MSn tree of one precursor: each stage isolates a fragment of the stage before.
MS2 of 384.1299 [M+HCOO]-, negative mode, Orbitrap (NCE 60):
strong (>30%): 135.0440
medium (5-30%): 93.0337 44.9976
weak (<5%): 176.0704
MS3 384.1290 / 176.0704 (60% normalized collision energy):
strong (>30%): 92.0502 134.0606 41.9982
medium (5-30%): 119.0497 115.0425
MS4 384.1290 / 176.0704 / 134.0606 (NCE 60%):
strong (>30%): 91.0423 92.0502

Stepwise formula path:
C17H22NO9-, minus C7H12O7 gives C10H10NO2-, minus C2H2O gives C8H8NO-
Q: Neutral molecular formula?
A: C16H21NO7
Q: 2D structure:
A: CC(=O)NC1C(Oc2ccc(C(C)=O)cc2)OC(CO)C(O)C1O
